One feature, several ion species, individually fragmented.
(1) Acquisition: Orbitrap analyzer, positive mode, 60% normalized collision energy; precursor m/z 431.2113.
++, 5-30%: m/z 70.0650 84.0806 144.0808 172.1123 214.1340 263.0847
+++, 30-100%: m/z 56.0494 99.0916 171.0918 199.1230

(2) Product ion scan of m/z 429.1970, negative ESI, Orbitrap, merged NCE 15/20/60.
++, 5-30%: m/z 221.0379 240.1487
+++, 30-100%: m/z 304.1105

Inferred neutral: 430.2040 from 431.2113 as [M+H]+, 430.2043 from 429.1970 as [M-H]-
{"formula": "C22H30N4O3S", "smiles": "CC1=C(c2ccccc2)S(=O)(=O)N=C1N1CCCN(C(=O)NC2CCCCC2)CC1", "name": "N-CYCLOHEXYL-4-(4-METHYL-1,1-DIOXIDO-5-PHENYL-3-ISOTHIAZOLYL)-1,4-DIAZEPANE-1-CARBOXAMIDE"}
